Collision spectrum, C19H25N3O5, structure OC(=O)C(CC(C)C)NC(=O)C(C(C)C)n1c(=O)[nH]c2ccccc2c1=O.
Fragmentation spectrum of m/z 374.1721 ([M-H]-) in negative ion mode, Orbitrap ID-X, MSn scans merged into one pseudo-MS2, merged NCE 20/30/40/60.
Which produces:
# STRONG (>30%)
156.0323	199.0378	199.0867	242.0923
# MEDIUM (5-30%)
116.0376	130.0867	144.0324	171.0921	212.0456	312.1702
# WEAK (<5%)
160.0510	170.0353	176.0220	184.0508	200.0456	226.0974
